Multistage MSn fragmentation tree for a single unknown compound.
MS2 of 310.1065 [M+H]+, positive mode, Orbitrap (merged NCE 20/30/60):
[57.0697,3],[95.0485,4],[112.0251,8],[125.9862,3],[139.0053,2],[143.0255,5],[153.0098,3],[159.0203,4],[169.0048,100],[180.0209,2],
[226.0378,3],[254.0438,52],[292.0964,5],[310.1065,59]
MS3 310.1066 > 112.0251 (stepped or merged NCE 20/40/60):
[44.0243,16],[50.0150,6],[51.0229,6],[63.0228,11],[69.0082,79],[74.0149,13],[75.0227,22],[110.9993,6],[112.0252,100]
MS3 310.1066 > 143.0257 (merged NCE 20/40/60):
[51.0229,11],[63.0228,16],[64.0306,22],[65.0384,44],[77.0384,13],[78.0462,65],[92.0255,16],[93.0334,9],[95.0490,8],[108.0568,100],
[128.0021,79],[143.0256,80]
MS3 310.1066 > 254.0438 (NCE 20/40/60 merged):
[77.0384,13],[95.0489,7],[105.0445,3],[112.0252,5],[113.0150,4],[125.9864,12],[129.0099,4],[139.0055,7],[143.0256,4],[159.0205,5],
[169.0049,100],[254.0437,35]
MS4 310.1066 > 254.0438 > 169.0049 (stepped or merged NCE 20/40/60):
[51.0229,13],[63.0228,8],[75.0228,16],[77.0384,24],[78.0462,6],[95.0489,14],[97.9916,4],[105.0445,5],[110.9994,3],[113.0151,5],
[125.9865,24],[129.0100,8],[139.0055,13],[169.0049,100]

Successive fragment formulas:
C13H17ClN5O2+ -(C11H15ClO)-> C2H2N5O+
C13H17ClN5O2+ -(C6H9N5O)-> C7H8ClO+
C13H17ClN5O2+ -(C4H8)-> C9H9ClN5O2+ -(CH3N5)-> C8H6ClO2+
Which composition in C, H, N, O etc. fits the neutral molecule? C13H16ClN5O2
Give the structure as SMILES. CCCCn1nnc(NC(=O)c2ccc(OC)c(Cl)c2)n1
